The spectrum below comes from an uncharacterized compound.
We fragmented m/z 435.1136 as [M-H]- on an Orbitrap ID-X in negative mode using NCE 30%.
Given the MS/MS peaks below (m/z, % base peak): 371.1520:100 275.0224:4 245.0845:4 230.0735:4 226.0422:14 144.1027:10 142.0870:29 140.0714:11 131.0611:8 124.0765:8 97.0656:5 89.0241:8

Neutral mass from [M-H]-: 435.1136 + 1.0073 = 436.1209 Da.
Within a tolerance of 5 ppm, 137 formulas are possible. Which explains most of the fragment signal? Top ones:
C15H20N10O2S2 -0.8 ppm, 96%
C15H26ClN6O3PS -1.0 ppm, 91%
C17H23F3N4O2S2 -1.3 ppm, 96%
C21H25ClN2O4S -3.4 ppm, 100%
Formula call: C21H25ClN2O4S | -3.4 ppm | RDBE 10
Interpretation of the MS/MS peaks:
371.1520 C21H24ClN2O2-, loss of sulfur dioxide (O2S)
226.0422 C14H9ClN-, loss of C7H15NO4S
144.1027 C7H14NO2-, loss of C14H10ClNO2S
142.0870 C7H12NO2-, loss of C14H12ClNO2S
131.0611 C8H7N2-, loss of C13H17ClO4S
Final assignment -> Tianeptine, C21H25ClN2O4S, c1cccc2c1N(C)S(=O)(=O)c1cc(Cl)ccc1C2NCCCCCCC(=O)O
Chemical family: Lipids and lipid-like molecules > Fatty Acyls > Fatty acids and conjugates
